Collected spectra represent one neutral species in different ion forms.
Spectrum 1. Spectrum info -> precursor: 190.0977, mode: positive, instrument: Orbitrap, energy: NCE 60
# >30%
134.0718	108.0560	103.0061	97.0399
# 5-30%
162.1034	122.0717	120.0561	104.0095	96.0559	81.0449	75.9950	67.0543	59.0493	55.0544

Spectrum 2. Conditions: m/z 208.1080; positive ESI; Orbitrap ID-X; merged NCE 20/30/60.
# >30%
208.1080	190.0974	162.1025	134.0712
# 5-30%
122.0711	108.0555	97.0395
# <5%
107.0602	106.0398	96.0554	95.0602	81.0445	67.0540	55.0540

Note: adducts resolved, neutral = 207.1010 from 190.0977 as [M+H-H2O]+; 207.1007 from 208.1080 as [M+H]+.
Formula	C10H13N3O2
Fragments	from the [M+H]+ precursor, 190.0974 C10H12N3O+, 162.1025 C9H12N3+, 134.0712 C7H8N3+, 122.0711 C6H8N3+, 108.0555 C5H6N3+
Smiles	O=C(O)C1CCCN(c2ncccn2)C1
